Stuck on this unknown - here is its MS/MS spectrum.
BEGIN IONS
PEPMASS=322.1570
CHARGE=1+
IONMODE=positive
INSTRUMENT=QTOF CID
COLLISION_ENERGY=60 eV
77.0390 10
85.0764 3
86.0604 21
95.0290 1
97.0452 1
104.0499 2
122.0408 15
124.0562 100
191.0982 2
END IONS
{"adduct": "[M+H]+", "neutral_mass": "321.1489", "precursor_ion": "C16H21FN3O3+", "diagnostic_ions": "77.0390 = phenyl", "formula": "C16H20FN3O3", "rdbe": "8", "groups": "amide, lactam, secondary amine, benzene ring, morpholine, aryl fluoride", "smiles": "CN(C(=O)C1CNCCO1)C1CCN(c2ccccc2F)C1=O"}
